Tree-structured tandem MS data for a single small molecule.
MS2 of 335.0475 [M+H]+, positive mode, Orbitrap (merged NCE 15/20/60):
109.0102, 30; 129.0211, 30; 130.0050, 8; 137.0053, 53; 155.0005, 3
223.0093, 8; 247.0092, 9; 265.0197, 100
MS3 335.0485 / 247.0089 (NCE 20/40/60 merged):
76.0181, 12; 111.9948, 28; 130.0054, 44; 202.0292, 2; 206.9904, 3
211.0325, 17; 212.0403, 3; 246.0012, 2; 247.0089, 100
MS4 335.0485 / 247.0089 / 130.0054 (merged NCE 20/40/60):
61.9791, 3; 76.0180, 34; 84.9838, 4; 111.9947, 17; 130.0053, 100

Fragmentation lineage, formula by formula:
C13H12ClN6OS+, minus CH4N4O gives C12H8ClN2S+
Which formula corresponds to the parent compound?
C13H11ClN6OS
Which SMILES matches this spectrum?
O=C(CC(c1ccsc1)n1cnnn1)Nc1ccc(Cl)cn1
